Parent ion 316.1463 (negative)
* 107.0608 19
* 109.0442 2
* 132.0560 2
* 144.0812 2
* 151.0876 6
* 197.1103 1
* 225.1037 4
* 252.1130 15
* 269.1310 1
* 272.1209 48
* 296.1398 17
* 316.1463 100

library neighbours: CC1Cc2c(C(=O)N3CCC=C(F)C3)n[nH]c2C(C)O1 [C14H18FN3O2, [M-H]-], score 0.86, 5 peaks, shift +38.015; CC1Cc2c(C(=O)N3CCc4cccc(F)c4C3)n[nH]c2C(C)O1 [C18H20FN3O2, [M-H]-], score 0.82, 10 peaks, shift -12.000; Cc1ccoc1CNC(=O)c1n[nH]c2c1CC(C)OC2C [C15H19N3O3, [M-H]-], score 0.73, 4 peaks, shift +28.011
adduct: [M-H]-
neutral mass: 317.1540
formula: C17H20FN3O2
fragments: 296.1398 C17H18N3O2-; 272.1209 C15H15FN3O-; 252.1130 C15H14N3O-; 151.0876 C8H11N2O-; 107.0608 C6H7N2-
smiles: Cc1ccc(F)c(CNC(=O)c2n[nH]c3c2CC(C)OC3C)c1
name: rac-(5R,7S)-N-[(2-fluoro-5-methylphenyl)methyl]-5,7-dimethyl-1H,4H,5H,7H-pyrano[3,4-c]pyrazole-3-carboxamide
instrument: Bruker timsTOF Pro 2
collision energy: 20/40/60 eV combined
ccs: 191.7
